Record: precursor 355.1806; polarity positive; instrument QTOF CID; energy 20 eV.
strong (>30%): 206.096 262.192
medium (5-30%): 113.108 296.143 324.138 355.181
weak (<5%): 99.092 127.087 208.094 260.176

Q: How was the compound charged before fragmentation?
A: [M+H]+
Q: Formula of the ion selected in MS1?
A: C16H27N4O3S+
Q: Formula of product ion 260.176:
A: C15H22N3O+
Q: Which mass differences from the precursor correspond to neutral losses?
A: CH5N (methylamine) to 324.138
Q: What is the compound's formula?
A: C16H26N4O3S
Q: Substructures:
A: amide; tertiary amine; sulfonamide; benzene ring; piperazine
Q: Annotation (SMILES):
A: CCc1ccc(NC(=O)C(C)N2CCN(S(=O)(=O)NC)CC2)cc1
